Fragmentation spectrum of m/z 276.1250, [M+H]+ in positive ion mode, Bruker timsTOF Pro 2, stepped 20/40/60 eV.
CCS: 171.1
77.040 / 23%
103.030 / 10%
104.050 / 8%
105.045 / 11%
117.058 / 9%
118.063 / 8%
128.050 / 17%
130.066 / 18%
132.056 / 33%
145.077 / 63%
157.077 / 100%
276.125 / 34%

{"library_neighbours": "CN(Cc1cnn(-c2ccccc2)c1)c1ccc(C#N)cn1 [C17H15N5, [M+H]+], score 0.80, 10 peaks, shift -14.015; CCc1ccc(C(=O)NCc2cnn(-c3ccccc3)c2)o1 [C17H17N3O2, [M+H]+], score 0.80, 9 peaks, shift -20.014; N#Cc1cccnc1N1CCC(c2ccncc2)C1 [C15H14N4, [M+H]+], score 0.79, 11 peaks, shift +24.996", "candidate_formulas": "C16H13N5 (+2.3 ppm), C15H18ClN3 (-4.4 ppm), C12H21NO4S (-5.1 ppm), C13H17N5S (-10.0 ppm); 17 CHNOPSFCl formulas within 10 ppm", "formula": "C16H13N5", "fragments": "157.077 C10H9N2+, 145.077 C9H9N2+, 132.056 C7H6N3+, 128.050 C9H6N+, 77.040 C6H5+", "diagnostic_ions": "77.040 = phenyl", "smiles": "N#Cc1cccnc1NCc1cnn(-c2ccccc2)c1"}
